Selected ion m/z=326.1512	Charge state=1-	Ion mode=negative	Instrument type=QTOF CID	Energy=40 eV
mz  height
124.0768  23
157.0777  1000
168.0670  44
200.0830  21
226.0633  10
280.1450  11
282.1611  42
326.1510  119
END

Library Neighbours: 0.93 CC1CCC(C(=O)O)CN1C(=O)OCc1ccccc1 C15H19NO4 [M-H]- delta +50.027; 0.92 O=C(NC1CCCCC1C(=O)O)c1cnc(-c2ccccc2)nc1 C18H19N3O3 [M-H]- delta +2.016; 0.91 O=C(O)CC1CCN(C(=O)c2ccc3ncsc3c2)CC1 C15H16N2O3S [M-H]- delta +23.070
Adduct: [M-H]-
Candidate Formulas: C18H21N3O3 (+0.6 ppm), C11H21N9OS (-1.5 ppm), C13H24F3N3OS (-2.3 ppm), C11H18FN9O2 (+5.3 ppm), C12H23F2N3O5 (-6.4 ppm); 37 CHNOPSFCl formulas within 10 ppm
Formula: C18H21N3O3
Precursor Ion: C18H20N3O3-
Fragments: 282.1611 C17H20N3O-, 168.0670 C8H10NO3-, 157.0777 C10H9N2-
Smiles: Cc1nc2ccc(C(=O)NC3CCC(C(=O)O)CC3)cc2nc1C
Name: 4-(2,3-dimethylquinoxaline-6-amido)cyclohexane-1-carboxylic acid
